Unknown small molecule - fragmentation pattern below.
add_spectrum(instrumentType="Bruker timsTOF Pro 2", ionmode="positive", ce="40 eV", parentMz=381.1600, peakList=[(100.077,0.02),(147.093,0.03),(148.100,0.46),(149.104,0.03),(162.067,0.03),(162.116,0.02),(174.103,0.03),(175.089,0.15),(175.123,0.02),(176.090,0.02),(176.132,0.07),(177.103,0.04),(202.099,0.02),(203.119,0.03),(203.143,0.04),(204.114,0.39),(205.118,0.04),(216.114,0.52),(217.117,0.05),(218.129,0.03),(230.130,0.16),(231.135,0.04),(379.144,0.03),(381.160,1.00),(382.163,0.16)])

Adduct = [M+H]+
Formula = C17H24N4O4S
Groups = amide, aniline nitrogen, sulfonamide, pyridine, morpholine, pyrrolidine
Name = 4-({1-[6-(pyrrolidin-1-yl)pyridine-3-carbonyl]azetidin-3-yl}sulfonyl)morpholine
Smiles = O=C(c1ccc(N2CCCC2)nc1)N1CC(S(=O)(=O)N2CCOCC2)C1
